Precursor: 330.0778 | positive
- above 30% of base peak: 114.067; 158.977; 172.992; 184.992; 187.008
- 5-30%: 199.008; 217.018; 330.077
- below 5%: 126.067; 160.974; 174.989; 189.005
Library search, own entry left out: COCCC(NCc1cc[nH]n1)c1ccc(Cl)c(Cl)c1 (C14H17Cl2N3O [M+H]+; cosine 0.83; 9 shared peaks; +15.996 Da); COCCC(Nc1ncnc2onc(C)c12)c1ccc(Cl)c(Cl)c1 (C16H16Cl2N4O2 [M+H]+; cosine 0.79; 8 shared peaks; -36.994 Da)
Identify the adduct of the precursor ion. [M+H]+
Monoisotopic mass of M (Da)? 329.0698
Anyone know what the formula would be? C14H17Cl2N3O2
Elemental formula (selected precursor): C14H18Cl2N3O2+
Which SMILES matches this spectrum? COCCC(NCc1noc(C)n1)c1ccc(Cl)c(Cl)c1
MS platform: Bruker timsTOF Pro 2
Energy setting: 20 eV
Collision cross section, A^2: 175.0
